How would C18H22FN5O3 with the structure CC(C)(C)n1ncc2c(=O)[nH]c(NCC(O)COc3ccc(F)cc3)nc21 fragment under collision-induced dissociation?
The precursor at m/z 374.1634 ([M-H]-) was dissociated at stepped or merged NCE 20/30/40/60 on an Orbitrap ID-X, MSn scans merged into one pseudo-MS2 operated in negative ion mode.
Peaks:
262.1308[63]
232.1203[100]
206.0682[88]
176.0577[31]
111.0252[92]
91.0189[21]
67.0301[44]
41.0031[26]
